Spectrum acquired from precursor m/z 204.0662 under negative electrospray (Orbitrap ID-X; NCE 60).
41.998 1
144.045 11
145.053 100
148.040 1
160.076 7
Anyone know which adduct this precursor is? [M-H]-
Candidate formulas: C9H13F2NS (-1.0 ppm), C11H11NO3 (-2.0 ppm), C6H11F4NO2 (+4.3 ppm); 5 CHNOPSFCl formulas within 5 ppm
Proposed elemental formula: C11H11NO3
For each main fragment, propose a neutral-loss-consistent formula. 160.076 C10H10NO-, 145.053 C9H7NO-, 144.045 C9H6NO-
Which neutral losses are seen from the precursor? CO2 (carbon dioxide) to 160.076
Deduced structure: CC1(C)C(=O)Nc2cc(C(=O)O)ccc21
